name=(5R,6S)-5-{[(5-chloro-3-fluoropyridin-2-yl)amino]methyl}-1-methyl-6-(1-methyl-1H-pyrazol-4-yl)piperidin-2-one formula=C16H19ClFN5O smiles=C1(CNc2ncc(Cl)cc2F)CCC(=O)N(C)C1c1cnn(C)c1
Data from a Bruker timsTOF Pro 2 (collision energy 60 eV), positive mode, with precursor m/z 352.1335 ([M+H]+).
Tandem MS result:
abundant, over 30%: m/z 121.077 / 133.077 / 159.013 / 94.066
less abundant, 5 to 30%: m/z 129.986 / 80.050 / 95.062 / 106.066 / 105.045 / 163.088 / 111.996 / 93.058
Ion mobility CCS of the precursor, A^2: 179.5
